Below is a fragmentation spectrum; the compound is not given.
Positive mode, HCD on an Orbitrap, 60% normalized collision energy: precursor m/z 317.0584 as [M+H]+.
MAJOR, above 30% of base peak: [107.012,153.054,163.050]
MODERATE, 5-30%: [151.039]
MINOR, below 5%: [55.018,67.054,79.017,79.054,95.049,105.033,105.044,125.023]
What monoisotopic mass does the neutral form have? 316.0518. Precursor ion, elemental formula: C15H13N2O4S+. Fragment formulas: 107.012 C6H3O2+; 95.049 C6H7O+; 79.054 C6H7+. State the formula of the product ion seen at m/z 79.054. C6H7+. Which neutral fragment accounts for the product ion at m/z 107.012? C9H10N2O2S. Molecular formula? C15H12N2O4S. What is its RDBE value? 11. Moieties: benzene ring, imidazole. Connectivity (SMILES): O=S(=O)(c1ccc2c(c1)OCCO2)n1cnc2ccccc21. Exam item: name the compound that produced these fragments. 1-(2,3-dihydro-1,4-benzodioxin-6-ylsulfonyl)-1H-benzimidazole.
